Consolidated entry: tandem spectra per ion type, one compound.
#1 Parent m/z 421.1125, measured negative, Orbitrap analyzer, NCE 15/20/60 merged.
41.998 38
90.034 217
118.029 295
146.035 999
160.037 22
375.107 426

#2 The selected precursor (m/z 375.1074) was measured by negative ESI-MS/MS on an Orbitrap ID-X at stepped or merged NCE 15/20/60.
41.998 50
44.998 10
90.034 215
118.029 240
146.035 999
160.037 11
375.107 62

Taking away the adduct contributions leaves 376.1143 from 421.1125 as [M+HCOO]-; 376.1147 from 375.1074 as [M-H]-.
Formula: C18H15F3N4O2
Fragments: from the [M-H]- precursor, 146.035 C7H4N3O-, 118.029 C7H4NO-, 90.034 C6H4N-, 41.998 CNO-
Smiles: O=C(CCCn1nnc2ccccc2c1=O)Nc1ccc(C(F)(F)F)cc1
